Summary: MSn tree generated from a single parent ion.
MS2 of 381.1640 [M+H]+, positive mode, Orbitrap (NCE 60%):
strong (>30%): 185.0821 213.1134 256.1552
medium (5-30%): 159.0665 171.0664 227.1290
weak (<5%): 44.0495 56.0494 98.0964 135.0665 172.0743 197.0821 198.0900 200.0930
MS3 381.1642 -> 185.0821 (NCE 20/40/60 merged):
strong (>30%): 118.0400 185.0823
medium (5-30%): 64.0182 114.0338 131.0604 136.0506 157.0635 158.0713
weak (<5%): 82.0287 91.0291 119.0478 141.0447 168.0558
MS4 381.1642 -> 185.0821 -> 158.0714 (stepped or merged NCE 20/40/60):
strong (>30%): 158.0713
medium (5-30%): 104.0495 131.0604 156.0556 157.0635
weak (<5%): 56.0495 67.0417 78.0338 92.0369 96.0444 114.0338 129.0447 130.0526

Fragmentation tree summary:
C17H20F3N6O+ -(C7H11F3N2O)-> C10H9N4+ -(CHN)-> C9H8N3+
Molecular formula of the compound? C17H19F3N6O. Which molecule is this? Upadacitinib. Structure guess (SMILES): CCC1CN(C(=O)NCC(F)(F)F)CC1c1cnc2cnc3[nH]ccc3n12.
